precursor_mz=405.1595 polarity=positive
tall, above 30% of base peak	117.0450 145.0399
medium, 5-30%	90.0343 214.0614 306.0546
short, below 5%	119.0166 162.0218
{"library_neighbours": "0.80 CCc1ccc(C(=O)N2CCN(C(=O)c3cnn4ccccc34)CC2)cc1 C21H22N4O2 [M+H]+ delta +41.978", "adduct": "[M+H]+", "candidate_formulas": "C19H24N4O4S (+1.0 ppm), C13H30Cl2N6O2S (-1.4 ppm), C16H25FN4O5S (-1.8 ppm), C22H18F2N6 (-9.6 ppm); 148 CHNOPSFCl formulas within 10 ppm", "formula": "C19H24N4O4S", "fragments": "306.0546 C13H12N3O4S+; 214.0614 C11H8N3O2+; 162.0218 C5H8NO3S+; 145.0399 C8H5N2O+; 117.0450 C7H5N2+", "rdbe": "10", "smiles": "O=C(NC1CCS(=O)(=O)C1)c1nc(C(=O)N2CCCCCC2)c2ccccn12", "instrument": "Bruker timsTOF Pro 2", "collision_energy": "60 eV", "ccs": "197.0"}
